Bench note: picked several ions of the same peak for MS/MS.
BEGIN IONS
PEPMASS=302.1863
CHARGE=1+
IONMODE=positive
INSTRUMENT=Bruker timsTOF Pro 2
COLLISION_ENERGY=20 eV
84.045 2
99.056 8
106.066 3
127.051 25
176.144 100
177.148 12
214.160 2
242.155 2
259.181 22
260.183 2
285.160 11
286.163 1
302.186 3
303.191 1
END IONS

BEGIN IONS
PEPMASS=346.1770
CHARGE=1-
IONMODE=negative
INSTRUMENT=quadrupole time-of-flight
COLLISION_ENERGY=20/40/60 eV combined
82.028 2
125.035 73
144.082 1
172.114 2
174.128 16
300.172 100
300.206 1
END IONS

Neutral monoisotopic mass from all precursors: 301.1790 from 302.1863 as [M+H]+, 301.1788 from 346.1770 as [M+HCOO]-.
Neutral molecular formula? C17H23N3O2
Identify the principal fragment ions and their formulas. from the [M+H]+ precursor, 285.160 C17H21N2O2+, 259.181 C16H23N2O+, 176.144 C12H18N+, 127.051 C5H7N2O2+, 99.056 C4H7N2O+
Structure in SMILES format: CCC1(CC)CN(C(=O)C2(NC(N)=O)CC2)c2ccccc21
What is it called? [1-(3,3-diethyl-2,3-dihydro-1H-indole-1-carbonyl)cyclopropyl]urea
